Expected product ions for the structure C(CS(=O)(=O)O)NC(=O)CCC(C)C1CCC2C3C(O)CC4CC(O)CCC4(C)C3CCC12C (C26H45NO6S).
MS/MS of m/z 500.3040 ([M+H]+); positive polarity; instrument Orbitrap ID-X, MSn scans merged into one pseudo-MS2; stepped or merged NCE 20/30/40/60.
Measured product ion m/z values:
mz = [44.0495, 55.0541, 72.0804, 81.0695, 93.0695, 105.0696, 107.0852, 108.0112, 119.0852, 126.0217, 133.1009, 201.1636, 208.0636, 215.1792, 339.2678, 464.2829]
rel = [30, 26, 100, 19, 19, 19, 24, 19, 20, 57, 20, 49, 32, 35, 18, 42]
assignment = ["C2H6N+", "C4H7+", "C4H10N+", "C6H9+", "C7H9+", "C8H9+", "C8H11+", "C2H6NO2S+", "C9H11+", "C2H8NO3S+", "C10H13+", "C15H21+", "C7H14NO4S+", "C16H23+", "C24H35O+", "C26H42NO4S+"]
